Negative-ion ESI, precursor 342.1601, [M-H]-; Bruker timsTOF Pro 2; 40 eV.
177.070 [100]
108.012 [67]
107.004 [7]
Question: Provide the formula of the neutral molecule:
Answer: C14H25N5O3S
Question: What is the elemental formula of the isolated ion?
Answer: C14H24N5O3S-
Question: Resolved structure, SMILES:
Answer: CCNS(=O)(=O)C1CCN(C(=O)Nc2cnn(C(C)(C)C)c2)C1
